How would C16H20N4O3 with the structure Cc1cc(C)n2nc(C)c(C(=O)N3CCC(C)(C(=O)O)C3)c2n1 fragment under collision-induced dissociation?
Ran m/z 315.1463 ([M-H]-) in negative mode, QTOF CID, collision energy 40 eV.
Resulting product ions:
1) 128.071=21 "C6H10NO2-"
2) 145.065=7
3) 159.079=10
4) 160.088=100 "C9H10N3-"
5) 187.074=6
6) 203.094=47 "C10H11N4O-"
7) 216.103=4
8) 271.156=56 "C15H19N4O-"
